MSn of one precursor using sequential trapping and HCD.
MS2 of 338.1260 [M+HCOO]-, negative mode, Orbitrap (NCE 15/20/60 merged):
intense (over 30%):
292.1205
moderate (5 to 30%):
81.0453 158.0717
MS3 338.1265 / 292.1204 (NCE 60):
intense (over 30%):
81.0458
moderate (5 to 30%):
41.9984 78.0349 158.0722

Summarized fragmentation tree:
C17H16N5O3-, minus CH2O2 gives C16H14N5O-
Q: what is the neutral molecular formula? C16H15N5O. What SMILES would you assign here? Cc1nccn1-c1ccc(CNC(=O)c2cccnc2)cn1.
